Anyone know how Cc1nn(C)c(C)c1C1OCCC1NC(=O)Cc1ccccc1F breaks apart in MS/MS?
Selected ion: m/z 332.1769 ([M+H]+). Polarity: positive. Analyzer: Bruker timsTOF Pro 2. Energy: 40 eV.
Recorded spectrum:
+ [<5%]:
83.0302	109.0767	120.0817	137.1084	146.0836	151.1234	163.1112
++ [5-30%]:
123.0923	149.1082	151.0873	161.1085	166.1351	178.1348	179.1186	196.1452	222.0926
+++ [>30%]:
86.0613	109.0459	111.0929
